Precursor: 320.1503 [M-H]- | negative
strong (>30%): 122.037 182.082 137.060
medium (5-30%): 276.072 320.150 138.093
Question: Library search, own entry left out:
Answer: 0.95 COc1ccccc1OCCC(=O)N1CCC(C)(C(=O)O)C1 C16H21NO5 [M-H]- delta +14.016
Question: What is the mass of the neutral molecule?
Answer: 321.1576
Question: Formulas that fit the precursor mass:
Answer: C17H23NO5 (-0.1 ppm), C10H20FN7O4 (+4.7 ppm), C15H28FNOS2 (-6.4 ppm), C16H24N3O2P (-9.5 ppm); 26 CHNOPSFCl formulas within 10 ppm
Question: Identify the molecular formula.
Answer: C17H23NO5
Question: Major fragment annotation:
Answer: 182.082 C9H12NO3-; 138.093 C8H12NO-; 137.060 C8H9O2-; 122.037 C7H6O2-
Question: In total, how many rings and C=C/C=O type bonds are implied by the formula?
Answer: 7
Question: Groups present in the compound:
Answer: carboxylic acid; amide; methoxy; benzene ring; pyrrolidine
Question: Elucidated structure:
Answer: COc1cc(C)ccc1OCCC(=O)N1CCC(C)(C(=O)O)C1
Question: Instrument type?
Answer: Bruker timsTOF Pro 2
Question: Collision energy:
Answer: stepped 20/40/60 eV
Question: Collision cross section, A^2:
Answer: 251.8
